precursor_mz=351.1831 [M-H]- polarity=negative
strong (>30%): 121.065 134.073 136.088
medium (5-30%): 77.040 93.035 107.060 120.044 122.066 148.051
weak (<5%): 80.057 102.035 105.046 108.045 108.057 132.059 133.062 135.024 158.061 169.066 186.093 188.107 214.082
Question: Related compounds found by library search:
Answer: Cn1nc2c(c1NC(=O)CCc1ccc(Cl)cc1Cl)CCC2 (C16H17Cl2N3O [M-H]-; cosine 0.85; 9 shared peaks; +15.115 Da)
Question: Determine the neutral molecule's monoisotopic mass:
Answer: 352.1899
Question: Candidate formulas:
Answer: C20H24N4O2 (+1.3 ppm), C17H25FN4O3 (-2.0 ppm), C17H28ClF3N2 (+3.0 ppm), C16H20N10 (+8.9 ppm); 40 CHNOPSFCl formulas within 10 ppm
Question: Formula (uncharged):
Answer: C20H24N4O2
Question: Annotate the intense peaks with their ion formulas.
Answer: 148.051 C7H6N3O-; 136.088 C7H10N3-; 134.073 C7H8N3-; 120.044 C7H6NO-; 108.057 C5H6N3-; 107.060 C6H7N2-; 93.035 C6H5O-; 77.040 C6H5-
Question: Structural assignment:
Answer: Cn1nc2c(c1NC(=O)C1CCN(C(=O)c3ccccc3)CC1)CCC2
Question: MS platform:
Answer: Bruker timsTOF Pro 2
Question: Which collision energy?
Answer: 60 eV
Question: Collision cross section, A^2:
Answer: 196.4
